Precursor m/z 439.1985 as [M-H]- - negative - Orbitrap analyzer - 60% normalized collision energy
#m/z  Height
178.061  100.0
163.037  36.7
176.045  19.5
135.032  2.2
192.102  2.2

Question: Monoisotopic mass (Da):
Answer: 440.2060
Question: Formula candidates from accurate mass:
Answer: C23H28N4O5 (-0.4 ppm), C22H32O9 (+2.6 ppm), C14H27F3N10OS (+3.6 ppm); 72 CHNOPSFCl formulas within 5 ppm
Question: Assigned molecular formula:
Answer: C23H28N4O5
Question: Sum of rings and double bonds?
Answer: 12
Question: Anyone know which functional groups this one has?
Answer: ester, amide, benzene ring, pyrimidine
Question: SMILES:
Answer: CCCCOC(=O)c1ccc(NC(=O)c2cc3c(=O)n(C)c(=O)n(C)c3n2CCC)cc1
Question: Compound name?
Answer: butyl 4-(1,3-dimethyl-2,4-dioxo-7-propyl-2,3,4,7-tetrahydro-1H-pyrrolo(2,3-d)pyrimidine-6-carboxamido)benzoate
